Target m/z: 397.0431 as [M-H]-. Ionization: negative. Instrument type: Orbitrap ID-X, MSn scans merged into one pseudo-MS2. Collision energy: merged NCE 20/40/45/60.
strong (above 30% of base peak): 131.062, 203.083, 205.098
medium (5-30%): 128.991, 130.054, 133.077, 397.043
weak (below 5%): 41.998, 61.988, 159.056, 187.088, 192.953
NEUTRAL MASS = 398.0503
PRECURSOR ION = C17H15ClFN2O4S-
FORMULA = C17H16ClFN2O4S
SMILES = COCC(=O)N1CCc2c(NS(=O)(=O)c3cc(F)ccc3Cl)cccc21
